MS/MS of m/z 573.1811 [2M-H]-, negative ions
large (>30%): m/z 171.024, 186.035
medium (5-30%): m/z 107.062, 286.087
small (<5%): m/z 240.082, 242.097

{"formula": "C11H17N3O4S", "fragments": "286.087 C11H16N3O4S-, 107.062 C6H7N2-", "name": "3-methyl-2-{5H,6H,7H-pyrrolo[1,2-a]imidazole-3-sulfonamido}butanoic acid", "smiles": "CC(C)C(NS(=O)(=O)c1cnc2n1CCC2)C(=O)O", "instrument": "Bruker timsTOF Pro 2", "collision_energy": "60 eV", "ccs": "218.1"}
